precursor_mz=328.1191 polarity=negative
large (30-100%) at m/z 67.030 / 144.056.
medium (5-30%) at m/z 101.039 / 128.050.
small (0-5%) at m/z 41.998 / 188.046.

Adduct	[M-H]-
Candidate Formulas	C18H19NO5 (+0.2 ppm), C16H21F2NO2S (+0.8 ppm), C19H15N5O (-3.9 ppm); 24 CHNOPSFCl formulas within 5 ppm
Formula	C19H15N5O
Fragments	144.056 C8H6N3-, 128.050 C9H6N-, 67.030 C3H3N2-
Diagnostic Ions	41.998 = cyanate
Rdbe	15
Smiles	C(NC(=O)c1cncc2ccccc12)c1ccnc(-n2ccnc2)c1
Instrument	Orbitrap ID-X
Collision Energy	NCE 60
